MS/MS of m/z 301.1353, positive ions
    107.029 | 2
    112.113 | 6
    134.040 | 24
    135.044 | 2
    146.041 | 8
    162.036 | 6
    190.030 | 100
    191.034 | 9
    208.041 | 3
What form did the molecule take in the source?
[M+H]+
If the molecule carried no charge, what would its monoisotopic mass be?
300.1274
Possible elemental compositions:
C9H19ClF2N6O (+1.1 ppm), C17H17FN2O2 (+2.1 ppm), C12H23F2O4P (-7.3 ppm); 35 CHNOPSFCl formulas within 10 ppm
Give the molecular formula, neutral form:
C17H17FN2O2
Peak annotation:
190.030 C10H5FNO2+; 162.036 C9H5FNO+; 146.041 C9H5FN+; 134.040 C8H5FN+; 112.113 C7H14N+
Functional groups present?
amide, benzene ring, pyridine, pyrrolidine, aryl fluoride
Which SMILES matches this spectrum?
O=C(c1cc2cc(F)ccc2nc1O)N1CC2CCCC2C1
Proposed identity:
3-[(3aR,6aS)-octahydrocyclopenta[c]pyrrole-2-carbonyl]-6-fluoroquinolin-2-ol
Instrument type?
Bruker timsTOF Pro 2
CE:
40 eV
CCS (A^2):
169.2
